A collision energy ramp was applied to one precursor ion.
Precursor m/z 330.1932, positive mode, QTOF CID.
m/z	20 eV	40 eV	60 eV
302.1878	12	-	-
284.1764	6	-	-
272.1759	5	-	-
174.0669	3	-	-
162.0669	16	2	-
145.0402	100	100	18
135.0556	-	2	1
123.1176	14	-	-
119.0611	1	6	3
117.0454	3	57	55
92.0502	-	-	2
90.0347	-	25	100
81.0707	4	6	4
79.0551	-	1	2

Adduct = [M+H]+
Fragments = 123.1176 C9H15+; 90.0347 C6H4N+
Formula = C17H23N5O2
Smiles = c1(-n2cnnn2)cccc(C(=O)NCCC2CCC(C)(C)CO2)c1
Name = N-[2-(5,5-dimethyloxan-2-yl)ethyl]-3-(1H-1,2,3,4-tetrazol-1-yl)benzamide
